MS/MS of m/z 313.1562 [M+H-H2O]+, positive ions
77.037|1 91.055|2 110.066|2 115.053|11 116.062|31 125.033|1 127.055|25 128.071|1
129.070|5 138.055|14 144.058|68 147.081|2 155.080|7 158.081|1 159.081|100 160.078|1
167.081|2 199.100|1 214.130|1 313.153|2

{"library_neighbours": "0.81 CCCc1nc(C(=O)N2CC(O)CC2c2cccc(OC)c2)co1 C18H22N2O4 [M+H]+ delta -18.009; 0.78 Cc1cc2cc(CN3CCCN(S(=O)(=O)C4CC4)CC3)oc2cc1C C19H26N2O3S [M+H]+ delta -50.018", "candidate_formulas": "C12H24F2N2O6 (-2.3 ppm), C18H22N2O4 (+4.6 ppm), C15H26N2O4S (-5.6 ppm), C10H26N4O6S (+6.6 ppm), C12H27FN2O5S (-9.0 ppm); 48 CHNOPSFCl formulas within 10 ppm", "formula": "C18H22N2O4", "name": "5-(3-methoxyphenyl)-1-[5-(propan-2-yl)-1,2-oxazole-3-carbonyl]pyrrolidin-3-ol", "smiles": "COc1cccc(C2CC(O)CN2C(=O)c2cc(C(C)C)on2)c1", "instrument": "Bruker timsTOF Pro 2", "collision_energy": "20/40/60 eV combined", "ccs": "175.8"}
